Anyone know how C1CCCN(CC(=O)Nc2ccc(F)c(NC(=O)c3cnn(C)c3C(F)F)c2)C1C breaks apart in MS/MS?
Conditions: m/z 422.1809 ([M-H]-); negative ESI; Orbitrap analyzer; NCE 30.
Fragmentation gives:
131.0424 73 C5H5F2N2-
263.0742 273
274.1356 160 C15H17FN3O-
290.1303 183
374.1784 47 C19H22F2N5O-
382.1675 247 C20H21FN5O2-
402.1739 999 C20H22F2N5O2-
422.1803 218 C20H23F3N5O2-
